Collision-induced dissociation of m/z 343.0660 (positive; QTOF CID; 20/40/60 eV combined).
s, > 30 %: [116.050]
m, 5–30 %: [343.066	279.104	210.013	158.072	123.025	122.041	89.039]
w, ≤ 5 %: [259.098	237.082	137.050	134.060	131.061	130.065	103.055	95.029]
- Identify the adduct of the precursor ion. [M+H]+
- Formula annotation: C16H11FN4O2S
- SMILES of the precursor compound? N#Cc1ccccc1CS(=O)(=O)c1nnc(-c2ccccc2F)[nH]1
